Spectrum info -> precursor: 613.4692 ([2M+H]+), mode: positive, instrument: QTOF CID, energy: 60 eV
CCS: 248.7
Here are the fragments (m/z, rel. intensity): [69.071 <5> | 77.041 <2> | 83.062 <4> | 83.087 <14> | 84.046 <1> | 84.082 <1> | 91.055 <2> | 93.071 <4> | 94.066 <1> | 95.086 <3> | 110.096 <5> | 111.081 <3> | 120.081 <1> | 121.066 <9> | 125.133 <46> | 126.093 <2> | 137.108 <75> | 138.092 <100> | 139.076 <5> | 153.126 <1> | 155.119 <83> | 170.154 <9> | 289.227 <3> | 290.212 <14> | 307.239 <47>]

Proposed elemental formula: C18H30N2O2
2D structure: CC1CC(C(=O)NC2CCC(=O)NC2C2CC2)CC(C)(C)C1
